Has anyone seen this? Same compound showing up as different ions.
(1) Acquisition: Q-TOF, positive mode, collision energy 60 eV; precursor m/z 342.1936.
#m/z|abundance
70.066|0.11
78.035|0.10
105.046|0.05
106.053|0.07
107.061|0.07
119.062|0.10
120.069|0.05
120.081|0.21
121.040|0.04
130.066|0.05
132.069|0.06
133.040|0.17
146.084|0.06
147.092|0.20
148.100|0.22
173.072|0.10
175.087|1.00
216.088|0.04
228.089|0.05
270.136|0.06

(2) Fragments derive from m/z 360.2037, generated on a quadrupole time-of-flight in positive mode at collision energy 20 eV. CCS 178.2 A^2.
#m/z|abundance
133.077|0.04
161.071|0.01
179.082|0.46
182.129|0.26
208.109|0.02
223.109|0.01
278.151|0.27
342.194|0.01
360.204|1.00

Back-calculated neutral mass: 359.1969 from 342.1936 as [M+H-H2O]+, 359.1964 from 360.2037 as [M+H]+.
Q: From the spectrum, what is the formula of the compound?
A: C18H25N5O3
Q: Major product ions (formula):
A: from the [M+H]+ precursor, 278.151 C14H20N3O3+, 182.129 C9H16N3O+, 179.082 C9H11N2O2+, 133.077 C8H9N2+
Q: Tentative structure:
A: Cn1cc(C2(C)CN(C(=O)c3c[nH]nc3C3CCOCC3)CCO2)cn1
